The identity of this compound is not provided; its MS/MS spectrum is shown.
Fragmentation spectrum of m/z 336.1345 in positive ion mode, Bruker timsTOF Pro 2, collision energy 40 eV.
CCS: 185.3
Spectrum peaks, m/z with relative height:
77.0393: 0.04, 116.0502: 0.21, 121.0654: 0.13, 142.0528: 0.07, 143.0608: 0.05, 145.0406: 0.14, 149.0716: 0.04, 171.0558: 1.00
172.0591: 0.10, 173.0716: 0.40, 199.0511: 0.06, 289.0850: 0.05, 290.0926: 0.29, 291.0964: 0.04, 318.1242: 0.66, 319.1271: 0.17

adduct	[M+H]+
formula	C19H17N3O3
smiles	CCOc1ccc(NC(=O)c2nn(-c3ccccc3)ccc2=O)cc1
